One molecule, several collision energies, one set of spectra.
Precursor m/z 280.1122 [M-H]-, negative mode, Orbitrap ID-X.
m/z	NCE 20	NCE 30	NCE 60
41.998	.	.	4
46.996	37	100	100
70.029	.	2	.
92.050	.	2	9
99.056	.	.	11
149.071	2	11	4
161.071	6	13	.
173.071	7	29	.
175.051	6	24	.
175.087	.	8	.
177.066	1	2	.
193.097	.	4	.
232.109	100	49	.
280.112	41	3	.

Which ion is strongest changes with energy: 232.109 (C12H14N3O2-) at the low end, 46.996 (CH3S-) at the high end.
{"fragments": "232.109 C12H14N3O2-, 175.051 C9H7N2O2-, 173.071 C10H9N2O-, 161.071 C9H9N2O-, 149.071 C8H9N2O-, 99.056 C4H7N2O-, 46.996 CH3S-", "formula": "C13H19N3O2S", "smiles": "C(=O)(Nc1cccc(C(=O)NC)c1)C(N)CCSC"}
